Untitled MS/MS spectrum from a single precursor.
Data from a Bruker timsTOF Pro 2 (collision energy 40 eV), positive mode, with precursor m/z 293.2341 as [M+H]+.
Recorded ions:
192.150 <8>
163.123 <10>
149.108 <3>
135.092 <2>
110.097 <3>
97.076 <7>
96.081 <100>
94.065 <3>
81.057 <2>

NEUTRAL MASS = 292.2263
PRECURSOR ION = C16H29N4O+
FRAGMENTS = 192.150 C11H18N3+; 163.123 C10H15N2+; 149.108 C9H13N2+; 97.076 C5H9N2+; 96.081 C6H10N+
FORMULA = C16H28N4O
RDBE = 5
GROUPS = amide, tertiary amine, piperidine, imidazole
SMILES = CC(C)NC(=O)CCN1CCC(Cc2nccn2C)CC1
